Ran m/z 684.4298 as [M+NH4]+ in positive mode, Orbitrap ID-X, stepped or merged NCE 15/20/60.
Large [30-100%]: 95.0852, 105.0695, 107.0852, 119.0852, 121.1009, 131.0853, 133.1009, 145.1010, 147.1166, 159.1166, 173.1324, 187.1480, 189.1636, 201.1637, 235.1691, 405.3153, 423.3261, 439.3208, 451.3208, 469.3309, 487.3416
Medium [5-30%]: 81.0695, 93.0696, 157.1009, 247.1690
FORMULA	C36H58O11
SMILES	CC1(C)CCC2(C(=O)O)CCC3(C)C(=CCC4C5(C)CC(O)C(OC6OC(CO)C(O)C(O)C6O)C(C)(CO)C5C(O)CC43C)C2C1
NAME	3-(Hexopyranosyloxy)-2,6,23-trihydroxyolean-12-en-28-oic acid
REPORTED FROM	Planchonella obovata, Madhuca longifolia
